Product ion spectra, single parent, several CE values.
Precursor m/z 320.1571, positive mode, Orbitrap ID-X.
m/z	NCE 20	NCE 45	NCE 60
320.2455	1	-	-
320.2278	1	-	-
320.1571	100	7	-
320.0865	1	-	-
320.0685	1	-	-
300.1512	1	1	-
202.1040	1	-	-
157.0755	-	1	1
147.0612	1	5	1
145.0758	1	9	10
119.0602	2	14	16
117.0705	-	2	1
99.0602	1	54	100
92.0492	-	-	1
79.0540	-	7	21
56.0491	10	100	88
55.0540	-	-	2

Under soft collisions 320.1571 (C17H20F2N3O+) leads; under hard collisions 99.0602 (C6H8F+) leads.
Question: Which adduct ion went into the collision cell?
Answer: [M+H]+
Question: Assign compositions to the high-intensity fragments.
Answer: 119.0602 C7H7N2+, 99.0602 C6H8F+, 79.0540 C6H7+, 56.0491 C3H6N+
Question: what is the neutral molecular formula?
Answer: C17H19F2N3O
Question: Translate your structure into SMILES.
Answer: O=C(C1CCC(F)(F)CC1)N1CC(n2cnc3ccccc32)C1
